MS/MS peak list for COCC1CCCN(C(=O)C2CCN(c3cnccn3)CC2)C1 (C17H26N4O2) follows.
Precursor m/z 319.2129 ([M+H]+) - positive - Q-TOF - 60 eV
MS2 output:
Product m/z	Intensity	label
108.0565	100	C5H6N3+
134.0723	45	C7H8N3+
79.0299	21	C4H3N2+
162.1034	16	C9H12N3+
107.0611	13	C6H7N2+
160.0877	11	C9H10N3+
81.0458	10	C4H5N2+
146.0728	8	C8H8N3+
172.0877	7	C10H10N3+
98.0974	6	C6H12N+
120.0563	5	C6H6N3+
133.0640	5	C9H9O+
82.0661	5	C5H8N+
93.0580	5	C6H7N+
106.0408	5	C5H4N3+
117.0456	4	C7H5N2+
